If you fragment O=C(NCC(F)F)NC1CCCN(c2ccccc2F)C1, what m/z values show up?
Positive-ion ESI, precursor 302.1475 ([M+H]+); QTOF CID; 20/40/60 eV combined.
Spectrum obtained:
122.0409;21%, 124.0569;6%, 136.0569;9%, 150.0724;12%, 178.1038;100%, 195.1299;23%, 221.1097;9%, 302.1482;33%
CCS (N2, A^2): 164.3
